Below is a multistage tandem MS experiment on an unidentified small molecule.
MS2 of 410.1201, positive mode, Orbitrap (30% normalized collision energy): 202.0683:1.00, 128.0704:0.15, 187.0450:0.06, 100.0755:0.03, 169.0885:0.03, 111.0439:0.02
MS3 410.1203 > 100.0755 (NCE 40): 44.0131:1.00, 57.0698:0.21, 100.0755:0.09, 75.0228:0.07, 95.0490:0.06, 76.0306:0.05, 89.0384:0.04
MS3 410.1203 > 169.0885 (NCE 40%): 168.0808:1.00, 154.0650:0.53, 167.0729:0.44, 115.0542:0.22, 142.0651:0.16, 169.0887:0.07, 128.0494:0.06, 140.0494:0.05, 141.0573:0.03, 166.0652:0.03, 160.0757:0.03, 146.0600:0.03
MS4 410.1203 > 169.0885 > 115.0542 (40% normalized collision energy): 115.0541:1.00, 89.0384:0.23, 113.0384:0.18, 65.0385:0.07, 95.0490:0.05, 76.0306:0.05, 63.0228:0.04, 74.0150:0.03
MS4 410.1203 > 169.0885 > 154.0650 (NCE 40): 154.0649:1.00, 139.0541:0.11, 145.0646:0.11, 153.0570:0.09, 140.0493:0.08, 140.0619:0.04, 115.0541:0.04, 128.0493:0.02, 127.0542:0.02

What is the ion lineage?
C18H24N3O4S2+ -(C13H14N2O3S2)-> C5H10NO+
1. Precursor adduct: [M+H]+
2. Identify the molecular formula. C18H23N3O4S2
3. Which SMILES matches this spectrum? CC(NC(=O)CCCCC(N)=O)c1ccccc1NS(=O)(=O)c1cccs1
